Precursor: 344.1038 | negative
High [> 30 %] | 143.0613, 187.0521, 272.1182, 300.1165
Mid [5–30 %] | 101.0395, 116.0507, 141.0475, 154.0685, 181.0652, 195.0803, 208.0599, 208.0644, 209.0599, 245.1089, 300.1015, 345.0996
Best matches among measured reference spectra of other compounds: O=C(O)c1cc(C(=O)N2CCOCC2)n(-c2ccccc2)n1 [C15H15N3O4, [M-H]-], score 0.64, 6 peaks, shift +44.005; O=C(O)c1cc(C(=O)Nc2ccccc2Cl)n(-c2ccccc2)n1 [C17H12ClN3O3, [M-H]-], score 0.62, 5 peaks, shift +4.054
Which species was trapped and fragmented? [M-H]-
Neutral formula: C20H15N3O3
Compound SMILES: O=C(O)c1cc(C(=O)NCC#Cc2ccccc2)n(-c2ccccc2)n1
MS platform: Bruker timsTOF Pro 2
CE: stepped 20/40/60 eV
Collision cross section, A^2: 201.8
